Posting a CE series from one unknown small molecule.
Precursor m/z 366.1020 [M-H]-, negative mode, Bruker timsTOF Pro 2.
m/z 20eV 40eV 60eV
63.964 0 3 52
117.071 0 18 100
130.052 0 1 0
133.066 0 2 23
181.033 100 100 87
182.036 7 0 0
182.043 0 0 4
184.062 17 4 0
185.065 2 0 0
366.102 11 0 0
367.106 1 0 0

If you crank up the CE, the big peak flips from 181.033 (C9H9O2S-) to 117.071 (C9H9-).
Major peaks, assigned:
184.062 C8H10NO4-, 181.033 C9H9O2S-, 117.071 C9H9-, 63.964 O2S-
Identify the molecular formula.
C17H21NO6S
Assigned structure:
C(CC(=O)N1CCOC(C(=O)O)C1)S(=O)(=O)c1ccc2c(c1)CCC2
